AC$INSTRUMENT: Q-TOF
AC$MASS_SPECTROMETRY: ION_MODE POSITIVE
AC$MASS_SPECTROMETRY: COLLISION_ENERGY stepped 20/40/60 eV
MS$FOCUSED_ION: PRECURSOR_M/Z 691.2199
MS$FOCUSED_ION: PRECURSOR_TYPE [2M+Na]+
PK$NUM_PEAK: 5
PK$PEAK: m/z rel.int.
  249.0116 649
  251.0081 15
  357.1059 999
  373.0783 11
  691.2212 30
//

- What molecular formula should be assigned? C17H19FN2O2S
